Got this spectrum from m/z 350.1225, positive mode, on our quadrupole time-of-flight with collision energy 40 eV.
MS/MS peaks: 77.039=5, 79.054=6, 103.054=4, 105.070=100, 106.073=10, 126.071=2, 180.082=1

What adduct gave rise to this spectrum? [M+H]+. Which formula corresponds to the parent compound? C18H20FNO3S. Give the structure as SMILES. N(C(=O)CCS(=O)(=O)Cc1cccc(C)c1)c1cc(C)ccc1F. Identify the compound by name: N-(2-fluoro-5-methylphenyl)-3-[(3-methylphenyl)methanesulfonyl]propanamide.
